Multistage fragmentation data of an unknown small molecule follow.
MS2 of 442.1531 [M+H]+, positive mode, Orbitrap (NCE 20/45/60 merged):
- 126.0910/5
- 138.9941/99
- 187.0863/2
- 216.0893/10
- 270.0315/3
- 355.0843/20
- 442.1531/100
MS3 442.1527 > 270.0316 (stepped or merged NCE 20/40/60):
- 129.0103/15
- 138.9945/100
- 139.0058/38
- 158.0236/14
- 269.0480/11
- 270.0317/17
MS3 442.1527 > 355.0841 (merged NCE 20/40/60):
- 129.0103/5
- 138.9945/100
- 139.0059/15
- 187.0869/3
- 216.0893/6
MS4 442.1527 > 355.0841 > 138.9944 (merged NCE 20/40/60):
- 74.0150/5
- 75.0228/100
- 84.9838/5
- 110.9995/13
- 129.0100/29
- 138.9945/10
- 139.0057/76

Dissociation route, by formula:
C23H25ClN3O4+ -(C8H16N2O2)-> C15H9ClNO2+
C23H25ClN3O4+ -(C4H9NO)-> C19H16ClN2O3+
formula: C23H24ClN3O4
smiles: O=C1C(=O)N(CCCN2CCOCC2)C(c2cccnc2)C1=C(O)c1ccc(Cl)cc1
